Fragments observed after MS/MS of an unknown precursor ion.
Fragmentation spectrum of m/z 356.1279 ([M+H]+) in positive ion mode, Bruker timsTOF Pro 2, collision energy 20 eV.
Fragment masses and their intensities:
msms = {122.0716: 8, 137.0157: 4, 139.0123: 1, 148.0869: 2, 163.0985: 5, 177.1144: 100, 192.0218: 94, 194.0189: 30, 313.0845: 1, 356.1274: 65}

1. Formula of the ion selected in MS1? C18H19ClN5O+
2. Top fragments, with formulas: 192.0218 C10H7ClNO+; 177.1144 C9H13N4+; 163.0985 C8H11N4+; 122.0716 C6H8N3+
3. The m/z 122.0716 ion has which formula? C6H8N3+
4. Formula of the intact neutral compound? C18H18ClN5O
5. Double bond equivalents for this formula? 12
6. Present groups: tertiary amine, aniline nitrogen, benzene ring, piperazine, pyrimidine, aryl chloride
7. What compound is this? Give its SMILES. Clc1ccc(-c2cnc(CN3CCN(c4ncccn4)CC3)o2)cc1
